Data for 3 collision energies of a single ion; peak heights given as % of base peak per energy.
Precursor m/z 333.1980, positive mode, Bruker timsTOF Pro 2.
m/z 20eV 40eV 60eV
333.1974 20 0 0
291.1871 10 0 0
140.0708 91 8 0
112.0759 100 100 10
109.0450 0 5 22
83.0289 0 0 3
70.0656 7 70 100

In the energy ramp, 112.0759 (C6H10NO+) starts as the base peak and 70.0656 (C4H8N+) ends as it.
1. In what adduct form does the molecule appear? [M+H]+
2. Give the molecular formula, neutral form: C19H25FN2O2
3. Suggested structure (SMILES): C1CC(C(=O)NCC2(c3ccc(F)cc3)CCCC2)N(C(C)=O)C1
